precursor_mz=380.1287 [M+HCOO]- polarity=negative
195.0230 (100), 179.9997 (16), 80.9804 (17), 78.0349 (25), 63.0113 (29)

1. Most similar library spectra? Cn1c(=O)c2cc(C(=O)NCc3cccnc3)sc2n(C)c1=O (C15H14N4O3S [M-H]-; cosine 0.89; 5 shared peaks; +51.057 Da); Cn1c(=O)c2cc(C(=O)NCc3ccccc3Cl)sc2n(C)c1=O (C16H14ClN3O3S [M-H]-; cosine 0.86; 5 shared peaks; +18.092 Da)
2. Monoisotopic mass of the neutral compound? 335.1304
3. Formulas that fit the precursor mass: C16H21N3O3S (+0.4 ppm), C12H24ClF2NO5 (-1.8 ppm), C13H19F2N3O5 (+3.6 ppm); 30 CHNOPSFCl formulas within 5 ppm
4. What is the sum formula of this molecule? C16H21N3O3S
5. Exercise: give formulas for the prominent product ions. 195.0230 C8H7N2O2S-, 179.9997 C7H4N2O2S-, 78.0349 C5H4N-, 63.0113 C4HN-
6. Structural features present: amide, thiophene, pyrimidine
7. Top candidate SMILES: Cn1c(=O)c2cc(C(=O)NC3CCCCCC3)sc2n(C)c1=O
8. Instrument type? Orbitrap ID-X, MSn scans merged into one pseudo-MS2
9. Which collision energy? merged NCE 20/40/45/60
